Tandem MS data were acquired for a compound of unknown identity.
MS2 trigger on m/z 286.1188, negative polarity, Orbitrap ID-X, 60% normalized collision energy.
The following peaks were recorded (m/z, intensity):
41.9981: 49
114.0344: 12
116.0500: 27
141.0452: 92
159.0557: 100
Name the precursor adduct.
[M-H]-
Calc. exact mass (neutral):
287.1270
The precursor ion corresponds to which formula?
C15H16N3O3-
Can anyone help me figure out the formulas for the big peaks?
159.0557 C9H7N2O-, 141.0452 C9H5N2-, 116.0500 C8H6N-, 114.0344 C8H4N-, 41.9981 CNO-
Write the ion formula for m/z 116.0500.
C8H6N-
Going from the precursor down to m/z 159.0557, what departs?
C6H9NO2
What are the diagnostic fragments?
41.9981 = cyanate
Suggest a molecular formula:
C15H17N3O3
Degree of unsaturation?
9
Notes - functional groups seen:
amide; alcohol; benzene ring; indole; piperidine
2D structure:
NC(=O)C1(O)CCN(C(=O)c2cccc3cc[nH]c23)CC1
